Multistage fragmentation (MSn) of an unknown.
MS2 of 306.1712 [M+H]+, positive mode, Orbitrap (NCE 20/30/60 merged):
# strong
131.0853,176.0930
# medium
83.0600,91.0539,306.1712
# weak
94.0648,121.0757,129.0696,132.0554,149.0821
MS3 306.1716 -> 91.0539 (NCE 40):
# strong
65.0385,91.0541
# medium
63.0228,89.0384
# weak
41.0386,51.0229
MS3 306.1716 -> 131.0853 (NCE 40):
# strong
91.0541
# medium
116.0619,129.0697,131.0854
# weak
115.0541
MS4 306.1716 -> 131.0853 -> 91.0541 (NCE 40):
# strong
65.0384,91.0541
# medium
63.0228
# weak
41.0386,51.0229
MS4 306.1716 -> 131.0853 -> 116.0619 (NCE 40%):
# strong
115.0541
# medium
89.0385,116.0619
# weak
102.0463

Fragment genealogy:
C18H20N5+ -(C11H13N5)-> C7H7+
C18H20N5+ -(C8H9N5)-> C10H11+ -(C3H4)-> C7H7+
C18H20N5+ -(C8H9N5)-> C10H11+ -(CH3)-> C9H8+
Write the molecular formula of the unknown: C18H19N5
Any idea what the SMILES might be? Cc1cnn(-c2cc(NC3CCCc4ccccc43)ncn2)c1
